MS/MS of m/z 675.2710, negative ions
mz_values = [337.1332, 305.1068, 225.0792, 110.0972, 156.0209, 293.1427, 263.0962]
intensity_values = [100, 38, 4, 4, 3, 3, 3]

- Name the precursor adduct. [2M-H]-
- If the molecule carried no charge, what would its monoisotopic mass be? 338.1397
- Deduce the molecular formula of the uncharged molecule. C17H23ClN2O3
- What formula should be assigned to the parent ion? C34H45Cl2N4O6-
- In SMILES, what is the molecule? COc1ccc(Cl)c(N2CCN(CC3(CC(=O)O)CC3)CC2)c1
- Instrument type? Bruker timsTOF Pro 2
- CE: 60 eV
- CCS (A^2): 253.1
